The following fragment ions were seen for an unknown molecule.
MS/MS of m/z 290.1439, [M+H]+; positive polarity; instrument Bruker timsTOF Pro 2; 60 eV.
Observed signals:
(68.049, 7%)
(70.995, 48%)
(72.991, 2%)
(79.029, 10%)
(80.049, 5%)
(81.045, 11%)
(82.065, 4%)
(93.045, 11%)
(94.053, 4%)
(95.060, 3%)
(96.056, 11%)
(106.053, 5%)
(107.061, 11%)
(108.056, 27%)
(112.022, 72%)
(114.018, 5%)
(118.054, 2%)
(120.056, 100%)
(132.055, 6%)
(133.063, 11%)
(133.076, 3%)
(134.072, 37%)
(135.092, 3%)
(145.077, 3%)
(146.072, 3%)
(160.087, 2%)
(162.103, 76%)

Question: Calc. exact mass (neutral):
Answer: 289.1361
Question: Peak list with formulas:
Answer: 162.103 C9H12N3+; 134.072 C7H8N3+; 133.063 C7H7N3+; 120.056 C6H6N3+; 112.022 C5H6NS+; 108.056 C5H6N3+; 93.045 C5H5N2+; 81.045 C4H5N2+
Question: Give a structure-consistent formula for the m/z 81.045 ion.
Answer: C4H5N2+
Question: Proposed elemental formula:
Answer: C14H19N5S
Question: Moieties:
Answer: secondary amine, aniline nitrogen, pyrrolidine, thiazole
Question: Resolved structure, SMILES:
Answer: Cc1ncc(CNCC2CCCN2c2cccnn2)s1
